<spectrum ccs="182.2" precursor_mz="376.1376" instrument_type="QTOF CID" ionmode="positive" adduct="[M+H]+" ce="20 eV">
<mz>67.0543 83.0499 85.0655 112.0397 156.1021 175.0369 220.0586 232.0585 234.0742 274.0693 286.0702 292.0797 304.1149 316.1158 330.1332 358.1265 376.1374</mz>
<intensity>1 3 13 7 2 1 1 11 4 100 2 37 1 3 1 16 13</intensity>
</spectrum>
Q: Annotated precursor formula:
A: C17H21F3NO5+
Q: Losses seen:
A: H2O (water) to 358.1265
Q: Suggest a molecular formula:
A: C17H20F3NO5
Q: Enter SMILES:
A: O=C(O)CCN(C(=O)COc1cccc(C(F)(F)F)c1)C1CCOCC1
